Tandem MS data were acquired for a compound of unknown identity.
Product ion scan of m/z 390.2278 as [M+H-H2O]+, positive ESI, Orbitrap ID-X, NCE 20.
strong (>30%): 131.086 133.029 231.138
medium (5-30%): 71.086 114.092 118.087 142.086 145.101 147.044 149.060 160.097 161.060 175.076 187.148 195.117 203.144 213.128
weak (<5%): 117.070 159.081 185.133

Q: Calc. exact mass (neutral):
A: 407.2308
Q: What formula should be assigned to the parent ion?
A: C22H32NO5+
Q: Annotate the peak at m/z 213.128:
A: C15H17O+
Q: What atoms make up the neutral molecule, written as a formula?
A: C22H33NO6
Q: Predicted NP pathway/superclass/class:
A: Terpenoids / Sesquiterpenoids
Q: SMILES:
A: CC(=O)NC(C(=O)OC1CCC(C)(C)C2CC=C3C(=O)OCC3(O)C12C)C(C)C
Q: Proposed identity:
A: Berkedrimane B
